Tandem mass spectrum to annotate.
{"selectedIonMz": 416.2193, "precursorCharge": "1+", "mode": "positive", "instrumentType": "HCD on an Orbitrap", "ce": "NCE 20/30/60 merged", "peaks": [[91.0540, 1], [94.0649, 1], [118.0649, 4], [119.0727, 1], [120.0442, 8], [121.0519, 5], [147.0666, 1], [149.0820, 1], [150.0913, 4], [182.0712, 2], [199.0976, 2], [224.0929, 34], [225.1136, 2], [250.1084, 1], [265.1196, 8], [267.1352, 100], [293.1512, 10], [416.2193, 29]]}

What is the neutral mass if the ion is [M+H]+? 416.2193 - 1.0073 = 415.2120 Da.
Within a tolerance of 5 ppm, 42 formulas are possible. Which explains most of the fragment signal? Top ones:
C23H25N7O -0.1 ppm, 100%
C19H30FN3O6 +0.4 ppm, 98%
C20H34FN3OS2 -1.7 ppm, 98%
C20H26FN7O2 -2.8 ppm, 100%
Candidate C23H25N7O preferred (-0.1 ppm, RDBE 15); candidates such as C20H26FN7O2 achieve the same coverage only with more heteroatom kinds.
How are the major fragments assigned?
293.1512 C16H17N6+, loss of C7H9NO
267.1352 C14H15N6+, loss of C9H11NO
265.1196 C14H13N6+, loss of C9H13NO
224.0929 C12H10N5+, loss of C11H16N2O
150.0913 C9H12NO+, loss of C14H14N6
120.0442 C7H6NO+, loss of C16H20N6
118.0649 C8H8N+, loss of C15H18N6O
Which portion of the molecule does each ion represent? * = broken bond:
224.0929 *c1nc(Nc2ccccc2)c2cnn(C)c2n1
120.0442 *N(*)c1ccccc1OC
Assigned: 6-[4-(2-methoxyphenyl)piperazin-1-yl]-1-methyl-N-phenyl-1H-pyrazolo[3,4-d]pyrimidin-4-amine / C23H25N7O / COc1ccccc1N1CCN(c2nc(Nc3ccccc3)c3cnn(C)c3n2)CC1
